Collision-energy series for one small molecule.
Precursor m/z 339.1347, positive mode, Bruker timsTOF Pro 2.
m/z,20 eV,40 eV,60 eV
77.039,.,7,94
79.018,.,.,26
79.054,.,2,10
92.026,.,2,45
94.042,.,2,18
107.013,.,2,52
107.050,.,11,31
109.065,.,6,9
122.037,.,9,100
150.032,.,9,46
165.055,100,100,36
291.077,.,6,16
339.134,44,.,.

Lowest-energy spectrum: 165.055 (C9H9O3+) on top. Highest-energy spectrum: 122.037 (C7H6O2+) on top.
{"adduct": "[M+H]+", "fragments": "291.077 C17H11N2O3+, 165.055 C9H9O3+, 122.037 C7H6O2+, 107.050 C7H7O+, 94.042 C6H6O+, 92.026 C6H4O+, 79.054 C6H7+, 77.039 C6H5+", "formula": "C19H18N2O4", "smiles": "n1ccc(OC)c2cccc(NC(=O)c3cc(OC)ccc3OC)c12"}
